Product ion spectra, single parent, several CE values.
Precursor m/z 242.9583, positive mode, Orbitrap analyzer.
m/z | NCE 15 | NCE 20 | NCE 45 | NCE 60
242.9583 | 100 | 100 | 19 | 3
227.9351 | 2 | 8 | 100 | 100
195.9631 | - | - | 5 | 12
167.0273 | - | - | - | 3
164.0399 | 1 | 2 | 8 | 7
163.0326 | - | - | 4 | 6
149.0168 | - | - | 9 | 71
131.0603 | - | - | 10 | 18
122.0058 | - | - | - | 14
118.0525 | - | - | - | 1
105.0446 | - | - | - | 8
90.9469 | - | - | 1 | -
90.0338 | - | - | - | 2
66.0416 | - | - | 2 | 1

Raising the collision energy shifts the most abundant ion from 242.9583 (C8H8BrN2S+) to 227.9351 (C7H5BrN2S+).
ADDUCT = [M+H]+
FORMULA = C8H7BrN2S
SMILES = CSc1nc2ccc(Br)cc2[nH]1
